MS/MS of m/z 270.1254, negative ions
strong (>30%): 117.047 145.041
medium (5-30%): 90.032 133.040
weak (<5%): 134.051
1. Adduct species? [M-H]-
2. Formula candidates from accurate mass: C15H17N3O2 (+2.2 ppm), C12H21ClF3N (+4.5 ppm), C14H22ClNO2 (-4.5 ppm), C8H22FN5S2 (+9.6 ppm); 18 CHNOPSFCl formulas within 10 ppm
3. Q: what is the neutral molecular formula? C15H17N3O2
4. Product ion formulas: 145.041 C8H5N2O-; 134.051 C7H6N2O-; 133.040 C7H5N2O-; 117.047 C7H5N2-
5. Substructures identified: amide, benzene ring, imidazole
6. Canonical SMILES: O=C(NCc1ccc2[nH]c(=O)[nH]c2c1)C1CC=CCC1
7. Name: N-[(2-oxo-2,3-dihydro-1H-1,3-benzodiazol-5-yl)methyl]cyclohex-3-ene-1-carboxamide
8. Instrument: Bruker timsTOF Pro 2
9. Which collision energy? 60 eV
10. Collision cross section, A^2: 175.9
